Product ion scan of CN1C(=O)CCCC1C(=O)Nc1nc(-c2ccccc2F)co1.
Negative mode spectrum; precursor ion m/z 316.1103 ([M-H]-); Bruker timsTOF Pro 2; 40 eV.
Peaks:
* 134.0415 Th / 13 <C8H5FN->
* 149.0518 Th / 8 <C8H6FN2->
* 156.0329 Th / 18 <C9H4N2O->
* 157.0411 Th / 24 <C9H5N2O->
* 176.0393 Th / 27 <C9H5FN2O->
* 177.0470 Th / 100 <C9H6FN2O->
* 180.0774 Th / 8 <C8H10N3O2->
Collision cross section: 179.6
